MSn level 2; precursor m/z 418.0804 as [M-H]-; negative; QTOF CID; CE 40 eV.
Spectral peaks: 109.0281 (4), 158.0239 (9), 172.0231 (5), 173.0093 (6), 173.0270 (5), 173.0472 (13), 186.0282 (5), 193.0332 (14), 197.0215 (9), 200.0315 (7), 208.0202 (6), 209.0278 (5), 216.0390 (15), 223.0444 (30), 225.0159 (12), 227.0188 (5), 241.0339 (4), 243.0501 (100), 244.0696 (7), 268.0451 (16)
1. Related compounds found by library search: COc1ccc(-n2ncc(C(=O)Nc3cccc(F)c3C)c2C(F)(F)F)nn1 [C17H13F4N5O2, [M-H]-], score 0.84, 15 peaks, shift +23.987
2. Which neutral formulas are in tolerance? C15H16F3N5O4S (+0.4 ppm), C13H23Cl2N3O8 (+3.5 ppm), C22H18N3O2PS (+4.6 ppm), C11H19ClFN5O9 (+5.1 ppm), C11H20F2N5O6PS (+8.8 ppm); 238 CHNOPSFCl formulas within 10 ppm
3. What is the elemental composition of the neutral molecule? C15H16F3N5O4S
4. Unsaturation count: 9
5. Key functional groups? amide; sulfone; methoxy; pyrazole; trifluoromethyl
6. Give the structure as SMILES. COc1ccc(-n2ncc(C(=O)NC3CS(=O)(=O)C3(C)C)c2C(F)(F)F)nn1
